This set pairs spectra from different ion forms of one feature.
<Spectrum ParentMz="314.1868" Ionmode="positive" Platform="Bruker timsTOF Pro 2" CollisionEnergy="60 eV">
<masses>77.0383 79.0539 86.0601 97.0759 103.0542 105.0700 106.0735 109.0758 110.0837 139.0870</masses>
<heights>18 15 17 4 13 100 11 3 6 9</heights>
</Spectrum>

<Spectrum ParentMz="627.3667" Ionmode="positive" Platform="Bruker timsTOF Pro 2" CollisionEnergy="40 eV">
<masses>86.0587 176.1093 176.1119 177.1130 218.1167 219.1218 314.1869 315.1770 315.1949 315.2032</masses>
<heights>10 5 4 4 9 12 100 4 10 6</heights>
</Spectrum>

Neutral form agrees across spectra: 313.1795 from 314.1868 as [M+H]+, 313.1797 from 627.3667 as [2M+H]+.
FORMULA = C18H23N3O2
FRAGMENTS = from the [2M+H]+ precursor, 314.1869 C18H24N3O2+; 218.1167 C13H16NO2+; 86.0587 C4H8NO+
SMILES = Cc1ccccc1CC(=O)N1CCOCC1c1c(C)n[nH]c1C
